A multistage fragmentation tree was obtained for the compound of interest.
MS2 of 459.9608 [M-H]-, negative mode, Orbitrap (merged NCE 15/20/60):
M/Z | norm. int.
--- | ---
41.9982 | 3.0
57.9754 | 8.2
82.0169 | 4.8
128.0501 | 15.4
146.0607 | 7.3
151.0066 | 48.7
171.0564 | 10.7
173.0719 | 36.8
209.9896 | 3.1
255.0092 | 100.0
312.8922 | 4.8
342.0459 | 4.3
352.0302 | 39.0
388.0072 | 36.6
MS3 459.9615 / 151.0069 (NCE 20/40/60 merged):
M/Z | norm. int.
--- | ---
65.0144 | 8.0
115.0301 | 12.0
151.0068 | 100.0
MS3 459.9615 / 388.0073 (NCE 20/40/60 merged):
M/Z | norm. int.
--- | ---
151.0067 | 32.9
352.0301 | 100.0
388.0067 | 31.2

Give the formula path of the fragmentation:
C18H14Cl4N3OS-, minus Cl2H2 gives C18H12Cl2N3OS-
{"formula": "C18H15Cl4N3OS", "class": "Cinnamic acid amides", "smiles": "O=C(C=Cc1ccccc1)NC(NC(=S)Nc1ccc(Cl)cc1)C(Cl)(Cl)Cl"}
